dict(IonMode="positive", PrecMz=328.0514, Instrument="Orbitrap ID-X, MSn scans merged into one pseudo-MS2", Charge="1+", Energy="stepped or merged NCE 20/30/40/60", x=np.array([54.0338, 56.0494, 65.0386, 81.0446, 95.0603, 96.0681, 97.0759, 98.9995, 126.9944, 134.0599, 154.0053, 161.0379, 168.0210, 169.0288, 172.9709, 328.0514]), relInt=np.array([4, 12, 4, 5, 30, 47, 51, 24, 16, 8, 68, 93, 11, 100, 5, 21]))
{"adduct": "[M+H]+", "formula": "C13H14ClN3O3S", "smiles": "Cc1n[nH]c(C)c1S(=O)(=O)N1CCOc2ccc(Cl)cc21", "name": "6-chloro-4-[(3,5-dimethyl-1H-pyrazol-4-yl)sulfonyl]-3,4-dihydro-2H-1,4-benzoxazine"}
